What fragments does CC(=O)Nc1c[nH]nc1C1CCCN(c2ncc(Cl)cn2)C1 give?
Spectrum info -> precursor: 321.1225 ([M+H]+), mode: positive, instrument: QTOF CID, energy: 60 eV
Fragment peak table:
>30%: 96.056 [C4H6N3+], 115.007 [C4H4ClN2+], 142.017 [C5H5ClN3+], 182.049 [C8H9ClN3+] | 5-30%: 77.039, 107.049, 112.991 [C4H2ClN2+], 168.033 [C7H7ClN3+]
CCS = 166.4
